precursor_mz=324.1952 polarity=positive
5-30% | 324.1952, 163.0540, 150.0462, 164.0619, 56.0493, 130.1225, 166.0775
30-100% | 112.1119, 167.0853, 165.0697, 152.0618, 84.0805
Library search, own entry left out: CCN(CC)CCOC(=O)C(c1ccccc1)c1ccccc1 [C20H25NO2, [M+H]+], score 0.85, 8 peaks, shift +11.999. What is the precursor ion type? [M+H]+. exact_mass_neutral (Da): 323.1885. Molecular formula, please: C21H25NO2. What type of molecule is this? Benzene and substituted derivatives / Diphenylmethanes. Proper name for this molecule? piperidolate. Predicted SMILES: CCN1CCCC(OC(=O)C(c2ccccc2)c2ccccc2)C1. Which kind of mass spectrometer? Orbitrap ID-X, MSn scans merged into one pseudo-MS2. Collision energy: NCE 20/30/40/60 merged.
